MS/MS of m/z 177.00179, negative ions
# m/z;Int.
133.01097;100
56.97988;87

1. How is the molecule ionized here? [M-H]-
2. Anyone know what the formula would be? C9H6O2S
3. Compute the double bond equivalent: 7
4. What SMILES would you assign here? O=C(O)c1cc2ccccc2s1
5. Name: Benzo[b]thiophene-2-carboxylic acid
6. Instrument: Orbitrap ID-X
7. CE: NCE 60%
